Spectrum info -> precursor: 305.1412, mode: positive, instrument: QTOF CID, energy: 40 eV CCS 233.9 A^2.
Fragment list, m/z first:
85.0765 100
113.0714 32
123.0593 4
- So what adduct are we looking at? [M+H]+
- Which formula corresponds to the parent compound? C15H17FN4O2
- Deduced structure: Cc1cc(F)ccc1Cc1noc(CN2CCNC(=O)C2)n1
